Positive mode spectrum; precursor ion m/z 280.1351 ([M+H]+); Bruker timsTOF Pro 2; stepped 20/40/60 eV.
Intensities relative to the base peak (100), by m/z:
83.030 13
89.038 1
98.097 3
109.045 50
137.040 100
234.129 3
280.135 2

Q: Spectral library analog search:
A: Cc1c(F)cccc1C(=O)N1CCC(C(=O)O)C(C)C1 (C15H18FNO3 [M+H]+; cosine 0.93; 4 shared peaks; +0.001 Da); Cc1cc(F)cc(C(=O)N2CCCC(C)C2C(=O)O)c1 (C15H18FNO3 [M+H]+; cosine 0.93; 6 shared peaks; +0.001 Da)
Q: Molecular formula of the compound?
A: C15H18FNO3
Q: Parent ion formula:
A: C15H19FNO3+
Q: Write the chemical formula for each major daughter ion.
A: 234.129 C14H17FNO+; 137.040 C8H6FO+; 109.045 C7H6F+; 98.097 C6H12N+
Q: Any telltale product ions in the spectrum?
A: 109.045 = fluorobenzyl
Q: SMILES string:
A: Cc1cc(F)ccc1C(=O)N1CCCC(C)C1C(=O)O
